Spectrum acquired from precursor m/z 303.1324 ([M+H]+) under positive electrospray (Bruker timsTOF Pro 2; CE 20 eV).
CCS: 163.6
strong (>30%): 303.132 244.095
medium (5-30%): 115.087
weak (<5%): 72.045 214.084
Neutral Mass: 302.1242
Precursor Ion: C14H18F3N2O2+
Fragments: 244.095 C12H13F3NO+, 115.087 C5H11N2O+, 72.045 C3H6NO+
Formula: C14H17F3N2O2
Smiles: CNC(=O)CN1CCOC(c2ccccc2C(F)(F)F)C1
